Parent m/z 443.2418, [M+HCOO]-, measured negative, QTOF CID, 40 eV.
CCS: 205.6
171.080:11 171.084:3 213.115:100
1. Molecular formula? C21H30N6O2
2. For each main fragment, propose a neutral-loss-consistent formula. 213.115 C12H13N4-
3. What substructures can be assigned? tertiary amine; urea; benzene ring; morpholine
4. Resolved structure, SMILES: CC1(C)COCCN1CCNC(=O)N1CCn2c(Cc3ccccc3)nnc2C1
